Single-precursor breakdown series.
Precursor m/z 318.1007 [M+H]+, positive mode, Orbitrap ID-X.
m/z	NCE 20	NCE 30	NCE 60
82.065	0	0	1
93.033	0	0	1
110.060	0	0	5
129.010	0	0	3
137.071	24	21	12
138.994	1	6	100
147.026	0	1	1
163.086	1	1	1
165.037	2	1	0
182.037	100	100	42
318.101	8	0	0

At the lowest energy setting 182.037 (C9H9ClNO+) is the base peak; at the highest, 138.994 (C7H4ClO+) is.
{"formula": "C16H16ClN3O2", "smiles": "O=C(NCCn1cnc(C2CC2)cc1=O)c1ccc(Cl)cc1"}
